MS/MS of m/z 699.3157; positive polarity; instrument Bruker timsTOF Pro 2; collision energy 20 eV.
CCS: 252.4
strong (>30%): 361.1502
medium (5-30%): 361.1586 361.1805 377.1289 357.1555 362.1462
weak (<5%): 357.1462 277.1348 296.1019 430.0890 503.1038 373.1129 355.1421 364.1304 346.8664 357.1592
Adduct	[2M+Na]+
Formula	C20H22N2O3
Fragments	277.1348 C18H17N2O+
Smiles	C1CCCC1(CC(=O)Nc1cc(-c2ccncc2)ccc1C)C(=O)O
